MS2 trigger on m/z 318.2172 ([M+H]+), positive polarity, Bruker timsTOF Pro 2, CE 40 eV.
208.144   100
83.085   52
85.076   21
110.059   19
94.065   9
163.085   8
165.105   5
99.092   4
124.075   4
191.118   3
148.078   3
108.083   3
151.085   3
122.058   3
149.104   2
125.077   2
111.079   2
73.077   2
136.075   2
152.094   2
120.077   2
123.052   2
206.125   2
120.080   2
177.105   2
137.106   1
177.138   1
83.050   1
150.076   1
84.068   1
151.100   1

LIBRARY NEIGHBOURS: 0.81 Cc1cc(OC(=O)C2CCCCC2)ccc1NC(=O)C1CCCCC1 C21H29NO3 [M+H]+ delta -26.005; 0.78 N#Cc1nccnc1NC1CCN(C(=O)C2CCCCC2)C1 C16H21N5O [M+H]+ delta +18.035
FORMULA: C18H27N3O2
PRECURSOR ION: C18H28N3O2+
FRAGMENTS: 208.144 C11H18N3O+, 163.085 C9H11N2O+, 124.075 C7H10NO+, 110.059 C6H8NO+, 99.092 C5H11N2+, 94.065 C6H8N+, 85.076 C4H9N2+, 83.085 C6H11+
SMILES: Cn1ccc(CN2CCN(C(=O)C3CCCCC3)CC2)cc1=O
NAME: 4-[(4-cyclohexanecarbonylpiperazin-1-yl)methyl]-1-methyl-1,2-dihydropyridin-2-one
